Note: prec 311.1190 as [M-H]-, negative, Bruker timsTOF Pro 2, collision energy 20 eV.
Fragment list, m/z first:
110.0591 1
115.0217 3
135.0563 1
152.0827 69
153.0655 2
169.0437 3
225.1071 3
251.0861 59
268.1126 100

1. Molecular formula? C13H20N4O3S
2. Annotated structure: CCCc1cc(O)nc(SC(C(=O)NC(N)=O)C(C)C)n1
